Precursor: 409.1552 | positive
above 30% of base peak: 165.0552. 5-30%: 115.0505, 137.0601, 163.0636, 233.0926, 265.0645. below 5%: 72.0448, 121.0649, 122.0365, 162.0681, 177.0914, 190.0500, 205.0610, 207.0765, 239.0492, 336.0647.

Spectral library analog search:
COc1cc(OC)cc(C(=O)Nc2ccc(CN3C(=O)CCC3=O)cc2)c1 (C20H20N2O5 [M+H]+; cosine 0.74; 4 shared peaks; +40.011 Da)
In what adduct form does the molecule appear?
[M+H]+
Q: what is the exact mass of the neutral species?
408.1467
Deduce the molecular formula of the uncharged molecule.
C18H24N4O5S
For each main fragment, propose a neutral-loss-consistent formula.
265.0645 C12H13N2O3S+; 205.0610 C10H9N2O3+; 137.0601 C8H9O2+; 115.0505 C4H7N2O2+
Detected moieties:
amide; imide; methoxy; urea; thioether; benzene ring
Deduced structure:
COc1cc(OC)cc(-c2nnc(SC(C)C(=O)NC(=O)NC(C)(C)C)o2)c1
Which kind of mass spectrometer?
Bruker timsTOF Pro 2
Energy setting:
40 eV
CCS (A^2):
205.7
